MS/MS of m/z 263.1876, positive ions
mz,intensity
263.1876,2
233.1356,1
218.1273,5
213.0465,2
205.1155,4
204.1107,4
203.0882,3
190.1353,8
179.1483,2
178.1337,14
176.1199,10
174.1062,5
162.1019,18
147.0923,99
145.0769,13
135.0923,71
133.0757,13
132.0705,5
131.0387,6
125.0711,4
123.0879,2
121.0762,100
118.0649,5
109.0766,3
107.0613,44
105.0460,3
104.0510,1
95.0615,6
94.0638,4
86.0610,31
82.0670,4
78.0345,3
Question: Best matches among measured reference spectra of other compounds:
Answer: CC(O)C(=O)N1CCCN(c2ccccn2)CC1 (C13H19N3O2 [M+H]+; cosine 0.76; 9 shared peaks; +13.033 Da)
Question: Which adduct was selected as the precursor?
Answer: [M+H]+
Question: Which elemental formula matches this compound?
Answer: C14H22N4O
Question: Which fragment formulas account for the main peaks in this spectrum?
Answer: 147.0923 C9H11N2+; 135.0923 C8H11N2+; 121.0762 C7H9N2+
Question: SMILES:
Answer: CN(C)CC(=O)N1CCCN(c2ccccn2)CC1
Question: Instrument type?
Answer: Bruker timsTOF Pro 2
Question: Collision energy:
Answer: 40 eV
Question: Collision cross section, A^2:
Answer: 157.5
